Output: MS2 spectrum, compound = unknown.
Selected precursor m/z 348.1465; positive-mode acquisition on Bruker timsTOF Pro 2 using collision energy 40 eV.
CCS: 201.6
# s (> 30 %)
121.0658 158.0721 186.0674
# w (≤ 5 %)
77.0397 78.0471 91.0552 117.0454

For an [M+H]+ ion, the uncharged species has mass 348.1465 - 1.0073 = 347.1392 Da.
Accurate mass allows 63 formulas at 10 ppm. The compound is C19H17N5O2 (+2.9 ppm, 14 rings plus double bonds).
Explained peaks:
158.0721 C9H8N3+, loss of C10H10N2O2
121.0658 C8H9O+, loss of C11H9N5O; methoxybenzyl
91.0552 C7H7+, loss of C12H11N5O2; benzyl/tropylium
77.0397 C6H5+, loss of C13H13N5O2; phenyl
Fragmentation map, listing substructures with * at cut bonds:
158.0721 *c1ccc(-c2nnc(C)[nH]2)cc1
121.0658 *Cc1ccc(OC)cc1
91.0552 *Cc1ccc(*)cc1
Matched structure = 3-[(4-methoxyphenyl)methyl]-5-[4-(5-methyl-4H-1,2,4-triazol-3-yl)phenyl]-1,2,4-oxadiazole, C19H17N5O2, COc1ccc(Cc2noc(-c3ccc(-c4nnc(C)[nH]4)cc3)n2)cc1
